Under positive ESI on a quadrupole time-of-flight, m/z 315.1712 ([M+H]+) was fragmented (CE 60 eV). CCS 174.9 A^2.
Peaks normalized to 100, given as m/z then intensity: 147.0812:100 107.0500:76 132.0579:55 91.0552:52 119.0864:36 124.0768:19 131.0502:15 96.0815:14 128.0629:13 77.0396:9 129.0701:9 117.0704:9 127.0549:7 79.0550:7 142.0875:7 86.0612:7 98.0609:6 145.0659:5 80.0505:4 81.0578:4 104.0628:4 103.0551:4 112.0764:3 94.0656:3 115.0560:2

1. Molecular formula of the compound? C18H22N2O3
2. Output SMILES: O=C(C1CCCc2c(O)cccc21)N1CC(N2CCCC2=O)C1
